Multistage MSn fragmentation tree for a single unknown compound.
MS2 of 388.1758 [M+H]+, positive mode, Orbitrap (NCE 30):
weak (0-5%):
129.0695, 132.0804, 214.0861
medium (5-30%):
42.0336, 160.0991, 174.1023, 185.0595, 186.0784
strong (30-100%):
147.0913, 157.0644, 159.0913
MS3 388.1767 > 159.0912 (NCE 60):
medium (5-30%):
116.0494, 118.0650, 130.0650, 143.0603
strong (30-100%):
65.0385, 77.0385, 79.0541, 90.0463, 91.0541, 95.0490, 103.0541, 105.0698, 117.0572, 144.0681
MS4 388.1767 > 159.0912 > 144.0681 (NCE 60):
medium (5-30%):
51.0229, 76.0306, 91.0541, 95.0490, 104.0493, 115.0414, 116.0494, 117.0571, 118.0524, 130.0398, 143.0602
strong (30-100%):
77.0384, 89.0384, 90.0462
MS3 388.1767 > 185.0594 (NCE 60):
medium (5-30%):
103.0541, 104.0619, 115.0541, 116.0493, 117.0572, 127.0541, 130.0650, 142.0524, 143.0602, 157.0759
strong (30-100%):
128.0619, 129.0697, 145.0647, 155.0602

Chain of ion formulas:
C22H22N5O2+ -(C10H13N5)-> C12H9O2+
formula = C22H21N5O2
smiles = Cc1ccc(-n2nnnc2CNC(=O)COc2ccc3ccccc3c2)cc1C
